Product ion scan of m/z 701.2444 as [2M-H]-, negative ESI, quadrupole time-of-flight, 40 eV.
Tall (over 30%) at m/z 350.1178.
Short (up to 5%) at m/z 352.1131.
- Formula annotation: C16H21N3O4S
- Total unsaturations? 8
